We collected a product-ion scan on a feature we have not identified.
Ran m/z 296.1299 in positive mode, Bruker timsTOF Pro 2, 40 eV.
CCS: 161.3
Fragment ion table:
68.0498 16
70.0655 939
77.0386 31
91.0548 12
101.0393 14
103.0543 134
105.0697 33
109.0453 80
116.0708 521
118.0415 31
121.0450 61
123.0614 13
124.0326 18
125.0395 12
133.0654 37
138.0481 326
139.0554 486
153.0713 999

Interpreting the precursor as [M+H]+ gives M = 296.1299 - 1.0073, i.e. 295.1226 Da.
Of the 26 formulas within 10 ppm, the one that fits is C15H18FNO4 (+2.2 ppm, RDBE 7).
So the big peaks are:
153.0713 C9H10FO+, loss of C6H9NO3
139.0554 C8H8FO+, loss of C7H11NO3
138.0481 C8H7FO+, loss of C7H12NO3
116.0708 C5H10NO2+, loss of C10H9FO2
70.0655 C4H8N+, loss of C11H11FO4; pyrrolinium (proline/pyrrolidine immonium)
Substructure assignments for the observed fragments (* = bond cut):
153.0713 *CCc1cccc(OC)c1F
139.0554 *Cc1cccc(OC)c1F
138.0481 *Cc1cccc(OC)c1F
116.0708 *N1CCCC1C(=O)O
These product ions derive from COc1cccc(CCC(=O)N2CCCC2C(=O)O)c1F, molecular formula C15H18FNO4.
